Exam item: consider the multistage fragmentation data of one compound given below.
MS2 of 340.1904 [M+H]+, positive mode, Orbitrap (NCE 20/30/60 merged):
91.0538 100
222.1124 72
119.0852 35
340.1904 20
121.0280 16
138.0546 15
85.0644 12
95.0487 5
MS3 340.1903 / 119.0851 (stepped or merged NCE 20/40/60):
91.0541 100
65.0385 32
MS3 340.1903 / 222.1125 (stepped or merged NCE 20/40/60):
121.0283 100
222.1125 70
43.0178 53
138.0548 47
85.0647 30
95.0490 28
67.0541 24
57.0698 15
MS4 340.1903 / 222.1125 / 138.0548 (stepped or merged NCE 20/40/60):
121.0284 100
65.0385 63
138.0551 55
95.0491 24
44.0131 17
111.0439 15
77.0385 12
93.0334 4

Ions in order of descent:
C21H26NO3+, minus C12H15NO3 gives C9H11+
C21H26NO3+, minus C9H10 gives C12H16NO3+, minus C5H8O gives C7H8NO2+
- What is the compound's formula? C21H25NO3
- Tentative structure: CCC(NC(=O)c1ccc(OCC2CCCO2)cc1)c1ccccc1
